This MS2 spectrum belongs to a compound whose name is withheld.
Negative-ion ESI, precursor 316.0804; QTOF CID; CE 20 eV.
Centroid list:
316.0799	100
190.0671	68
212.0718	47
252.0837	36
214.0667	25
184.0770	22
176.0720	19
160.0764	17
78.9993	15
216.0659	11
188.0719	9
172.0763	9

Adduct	[M-H]-
Formula	C14H14F3NO4
Smiles	O=C(O)C1Cc2ccccc2CN1C(=O)COCC(F)(F)F
